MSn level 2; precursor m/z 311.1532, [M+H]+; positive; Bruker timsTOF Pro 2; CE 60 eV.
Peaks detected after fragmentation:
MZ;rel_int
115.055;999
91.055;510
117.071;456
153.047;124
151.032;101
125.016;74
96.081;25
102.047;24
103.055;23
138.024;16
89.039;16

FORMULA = C16H23ClN2O2
SMILES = CCc1cccc(Cl)c1CN1CCCC(O)(CC(N)=O)C1
